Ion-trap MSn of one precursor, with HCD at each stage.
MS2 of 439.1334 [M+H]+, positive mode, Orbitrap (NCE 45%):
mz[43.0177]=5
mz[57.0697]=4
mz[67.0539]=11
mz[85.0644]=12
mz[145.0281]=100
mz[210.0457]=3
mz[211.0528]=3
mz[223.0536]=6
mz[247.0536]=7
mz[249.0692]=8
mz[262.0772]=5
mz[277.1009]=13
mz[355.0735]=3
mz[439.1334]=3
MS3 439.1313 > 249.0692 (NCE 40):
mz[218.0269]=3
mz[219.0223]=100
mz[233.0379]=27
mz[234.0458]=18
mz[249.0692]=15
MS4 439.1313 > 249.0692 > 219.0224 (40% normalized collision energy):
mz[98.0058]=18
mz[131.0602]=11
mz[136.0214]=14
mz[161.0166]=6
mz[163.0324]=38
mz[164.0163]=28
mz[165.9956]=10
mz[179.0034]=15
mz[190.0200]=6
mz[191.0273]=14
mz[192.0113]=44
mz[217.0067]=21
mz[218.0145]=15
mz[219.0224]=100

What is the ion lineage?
C23H23N2O5S+ -(C11H10O3)-> C12H13N2O2S+ -(C2H6)-> C10H7N2O2S+
- What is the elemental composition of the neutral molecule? C23H22N2O5S
- What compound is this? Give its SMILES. COc1ccc(OC)c2sc(N(CC3CCCO3)C(=O)c3cc4ccccc4o3)nc12
